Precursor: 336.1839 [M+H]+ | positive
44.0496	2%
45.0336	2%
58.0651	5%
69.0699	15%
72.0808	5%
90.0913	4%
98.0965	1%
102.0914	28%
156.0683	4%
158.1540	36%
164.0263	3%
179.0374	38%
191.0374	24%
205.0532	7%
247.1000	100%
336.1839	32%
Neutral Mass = 335.1764
Candidate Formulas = C18H26ClN3O (+0.5 ppm), C15H27ClFN3O2 (-2.9 ppm), C16H25N5OS (-4.1 ppm), C16H31ClNO2P (-4.4 ppm); 15 CHNOPSFCl formulas within 5 ppm
Formula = C18H26ClN3O
Fragments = 247.1000 C14H16ClN2+; 191.0374 C10H8ClN2+; 179.0374 C9H8ClN2+; 158.1540 C9H20NO+; 102.0914 C5H12NO+
Class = Quinolines and derivatives / Aminoquinolines and derivatives
Name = Hydroxychloroquine
Smiles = CCN(CCO)CCCC(C)Nc1ccnc2cc(Cl)ccc12
Instrument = Orbitrap ID-X
Collision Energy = merged NCE 20/30/60
